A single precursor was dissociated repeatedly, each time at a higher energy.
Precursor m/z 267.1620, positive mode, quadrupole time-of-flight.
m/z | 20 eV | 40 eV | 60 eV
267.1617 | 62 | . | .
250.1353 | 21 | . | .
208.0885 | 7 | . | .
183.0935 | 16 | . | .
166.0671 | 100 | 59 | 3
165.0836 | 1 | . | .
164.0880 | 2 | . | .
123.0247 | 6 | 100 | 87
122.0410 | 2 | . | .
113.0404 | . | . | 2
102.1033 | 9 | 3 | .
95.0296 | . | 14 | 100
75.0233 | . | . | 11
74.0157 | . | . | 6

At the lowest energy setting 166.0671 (C9H9FNO+) is the base peak; at the highest, 95.0296 (C6H4F+) is.
adduct	[M+H]+
fragments	250.1353 C13H17FN3O+; 166.0671 C9H9FNO+; 123.0247 C7H4FO+; 95.0296 C6H4F+; 75.0233 C6H3+
formula	C13H19FN4O
smiles	NC(=NCCNC(=O)c1ccc(F)cc1)NCCC
